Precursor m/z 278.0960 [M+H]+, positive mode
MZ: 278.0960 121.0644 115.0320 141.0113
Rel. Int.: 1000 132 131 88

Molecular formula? C13H15N3O2S
Functional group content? amide; methoxy; benzene ring; thiazole
Annotated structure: c1cc(CNC(=O)c2cnc(NC)s2)cc(OC)c1
Instrument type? Orbitrap ID-X
Collision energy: 20% (normalized)
